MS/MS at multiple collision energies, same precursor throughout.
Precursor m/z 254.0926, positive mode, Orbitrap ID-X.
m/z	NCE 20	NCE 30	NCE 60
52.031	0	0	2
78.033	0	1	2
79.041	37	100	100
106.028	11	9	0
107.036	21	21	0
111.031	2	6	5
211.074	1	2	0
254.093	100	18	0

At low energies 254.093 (C14H12N3O2+) dominates the spectrum; 79.041 (C5H5N+) does so at high energies.
Note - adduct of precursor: [M+H]+. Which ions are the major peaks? 79.041 C5H5N+. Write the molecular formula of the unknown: C14H11N3O2. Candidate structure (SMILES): COc1ccccc1-c1noc(-c2ccncc2)n1.
